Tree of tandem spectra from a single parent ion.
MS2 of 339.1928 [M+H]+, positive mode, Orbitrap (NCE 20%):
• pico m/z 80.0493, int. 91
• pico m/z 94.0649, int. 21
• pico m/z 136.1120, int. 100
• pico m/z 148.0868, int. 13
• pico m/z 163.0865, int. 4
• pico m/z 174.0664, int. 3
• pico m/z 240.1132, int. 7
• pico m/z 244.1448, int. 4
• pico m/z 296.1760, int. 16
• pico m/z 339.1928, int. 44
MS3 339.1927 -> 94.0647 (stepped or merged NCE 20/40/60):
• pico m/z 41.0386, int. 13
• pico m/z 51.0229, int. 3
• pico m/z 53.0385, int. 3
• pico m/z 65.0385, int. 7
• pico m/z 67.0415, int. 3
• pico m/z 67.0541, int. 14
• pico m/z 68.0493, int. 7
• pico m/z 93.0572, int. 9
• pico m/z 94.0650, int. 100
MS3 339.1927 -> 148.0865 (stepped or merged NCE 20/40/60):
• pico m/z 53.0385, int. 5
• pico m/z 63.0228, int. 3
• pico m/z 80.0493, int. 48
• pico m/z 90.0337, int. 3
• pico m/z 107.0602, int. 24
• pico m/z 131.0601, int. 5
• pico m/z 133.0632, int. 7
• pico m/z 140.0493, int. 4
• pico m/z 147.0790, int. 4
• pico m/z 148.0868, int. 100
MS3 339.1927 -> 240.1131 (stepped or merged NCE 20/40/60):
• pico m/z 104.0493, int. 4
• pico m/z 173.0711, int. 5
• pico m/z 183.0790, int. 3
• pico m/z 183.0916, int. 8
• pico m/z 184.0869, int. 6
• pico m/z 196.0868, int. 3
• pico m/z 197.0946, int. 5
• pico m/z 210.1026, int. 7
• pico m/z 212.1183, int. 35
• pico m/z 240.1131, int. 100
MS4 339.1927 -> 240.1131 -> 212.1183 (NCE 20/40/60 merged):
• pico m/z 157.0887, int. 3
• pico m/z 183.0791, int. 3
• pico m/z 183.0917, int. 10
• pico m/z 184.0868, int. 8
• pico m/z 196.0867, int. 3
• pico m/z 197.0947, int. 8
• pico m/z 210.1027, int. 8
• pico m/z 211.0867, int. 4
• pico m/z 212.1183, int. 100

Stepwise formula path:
C18H23N6O+ -(C12H15N5O)-> C6H8N+
Determine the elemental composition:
C18H22N6O
Proposed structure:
Cc1nnnn1-c1cccc(NC(=O)C(CC(C)C)n2cccc2)c1
